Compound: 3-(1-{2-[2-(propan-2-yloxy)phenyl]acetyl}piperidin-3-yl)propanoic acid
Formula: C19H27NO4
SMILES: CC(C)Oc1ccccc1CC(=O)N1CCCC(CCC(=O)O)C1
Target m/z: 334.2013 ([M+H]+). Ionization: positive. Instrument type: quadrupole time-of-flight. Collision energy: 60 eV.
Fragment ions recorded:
	(77.039 : 31) <C6H5+>
	(79.055 : 26) <C6H7+>
	(81.058 : 4) <C5H7N+>
	(95.086 : 3) <C7H11+>
	(96.081 : 100) <C6H10N+>
	(107.050 : 62) <C7H7O+>
	(112.113 : 3) <C7H14N+>
	(135.045 : 3) <C8H7O2+>
	(140.108 : 16) <C8H14NO+>
	(158.119 : 2) <C8H16NO2+>
Ion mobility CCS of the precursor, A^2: 180.3
